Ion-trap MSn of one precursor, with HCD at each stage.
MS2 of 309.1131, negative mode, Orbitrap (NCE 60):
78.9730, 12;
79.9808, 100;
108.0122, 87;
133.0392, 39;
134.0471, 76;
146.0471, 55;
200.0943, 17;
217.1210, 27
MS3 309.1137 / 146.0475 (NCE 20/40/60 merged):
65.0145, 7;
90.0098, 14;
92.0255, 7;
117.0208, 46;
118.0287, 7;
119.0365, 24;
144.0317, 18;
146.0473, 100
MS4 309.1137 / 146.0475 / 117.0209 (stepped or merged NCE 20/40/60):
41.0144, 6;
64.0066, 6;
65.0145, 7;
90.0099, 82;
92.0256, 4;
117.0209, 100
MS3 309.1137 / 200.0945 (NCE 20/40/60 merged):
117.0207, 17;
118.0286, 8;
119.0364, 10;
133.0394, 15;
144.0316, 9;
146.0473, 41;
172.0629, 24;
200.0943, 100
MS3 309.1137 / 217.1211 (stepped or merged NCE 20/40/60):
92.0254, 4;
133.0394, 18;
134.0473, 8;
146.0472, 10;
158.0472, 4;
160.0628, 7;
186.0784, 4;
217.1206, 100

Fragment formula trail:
C12H17N6O2S-, minus C6H13NO2S gives C6H4N5-, minus CH3N gives C5HN4-
C12H17N6O2S-, minus C2H7NO2S gives C10H10N5-
C12H17N6O2S-, minus C2H4O2S gives C10H13N6-
Q: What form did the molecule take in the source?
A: [M-H]-
Q: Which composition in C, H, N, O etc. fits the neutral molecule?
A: C12H18N6O2S
Q: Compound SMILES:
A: CCS(=O)(=O)NC1CCN(c2ncnc3nc[nH]c23)CC1
